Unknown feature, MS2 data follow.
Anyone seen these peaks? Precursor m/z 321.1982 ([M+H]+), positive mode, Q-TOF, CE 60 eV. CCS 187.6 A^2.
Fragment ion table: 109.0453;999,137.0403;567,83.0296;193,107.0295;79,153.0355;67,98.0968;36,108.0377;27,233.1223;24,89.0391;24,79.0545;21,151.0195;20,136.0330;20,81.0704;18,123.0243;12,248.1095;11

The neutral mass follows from [M+H]+ as 321.1982 - 1.0073 = 320.1909 Da.
With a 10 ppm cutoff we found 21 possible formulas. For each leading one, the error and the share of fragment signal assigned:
C11H25FN8S +0.7 ppm, 68%
C18H25FN2O2 +2.9 ppm, 100%
C23H25F -9.7 ppm, 93%
Assigning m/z 153.0355 as C8H6FO2+ works for C18H25FN2O2; the same peak has no subformula in C23H25F.
C18H25FN2O2 explains the most fragment signal, so it is taken as the formula (+2.9 ppm, 7 rings plus double bonds).
Proposed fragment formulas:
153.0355 C8H6FO2+, loss of C10H20N2
137.0403 C8H6FO+, loss of C10H20N2O
109.0453 C7H6F+, loss of C11H20N2O2; fluorobenzyl
107.0295 C7H4F+, loss of C11H22N2O2
98.0968 C6H12N+, loss of C12H14FNO2
Candidate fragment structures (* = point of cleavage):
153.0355 *OCc1cc(C(*)=O)ccc1F
109.0453 *Cc1cc(*)ccc1F
107.0295 *Cc1cc(*)ccc1F
This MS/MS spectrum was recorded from NCC1CCCCN1C(=O)c1ccc(F)c(COCC2CC2)c1, which has the formula C18H25FN2O2.
